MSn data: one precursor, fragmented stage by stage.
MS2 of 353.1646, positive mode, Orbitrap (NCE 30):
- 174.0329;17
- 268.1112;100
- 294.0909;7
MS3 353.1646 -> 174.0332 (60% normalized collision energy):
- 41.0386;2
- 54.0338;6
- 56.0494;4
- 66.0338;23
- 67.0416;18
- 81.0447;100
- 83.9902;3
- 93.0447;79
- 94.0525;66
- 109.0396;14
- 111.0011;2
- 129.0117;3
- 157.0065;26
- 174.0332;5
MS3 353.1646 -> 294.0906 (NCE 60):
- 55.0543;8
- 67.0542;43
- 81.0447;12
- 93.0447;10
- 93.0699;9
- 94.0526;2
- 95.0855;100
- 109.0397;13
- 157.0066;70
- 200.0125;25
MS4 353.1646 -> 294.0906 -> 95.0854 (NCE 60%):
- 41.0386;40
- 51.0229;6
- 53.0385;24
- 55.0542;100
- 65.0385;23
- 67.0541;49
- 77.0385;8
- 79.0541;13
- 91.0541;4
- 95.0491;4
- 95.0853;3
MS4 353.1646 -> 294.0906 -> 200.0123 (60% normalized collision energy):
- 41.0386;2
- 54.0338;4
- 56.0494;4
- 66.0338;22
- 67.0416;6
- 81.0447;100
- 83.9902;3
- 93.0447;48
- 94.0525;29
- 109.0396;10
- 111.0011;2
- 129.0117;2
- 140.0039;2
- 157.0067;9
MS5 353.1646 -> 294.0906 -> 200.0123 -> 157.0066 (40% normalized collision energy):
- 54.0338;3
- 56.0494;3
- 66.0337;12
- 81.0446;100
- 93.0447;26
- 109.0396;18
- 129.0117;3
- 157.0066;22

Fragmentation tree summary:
C16H25N4O3S+ -(C11H17NO)-> C5H8N3O2S+
C16H25N4O3S+ -(C3H9N)-> C13H16N3O3S+ -(C6H5N3O3S)-> C7H11+
C16H25N4O3S+ -(C3H9N)-> C13H16N3O3S+ -(C7H10)-> C6H6N3O3S+ -(CHNO)-> C5H5N2O2S+
Question: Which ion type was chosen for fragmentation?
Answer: [M+H]+
Question: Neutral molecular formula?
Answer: C16H24N4O3S
Question: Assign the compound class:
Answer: Prenol lipids / Monoterpenoids
Question: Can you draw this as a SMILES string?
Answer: CC(C)NC(=O)NS(=O)(=O)c1cnccc1NC1CC2CCC1C2
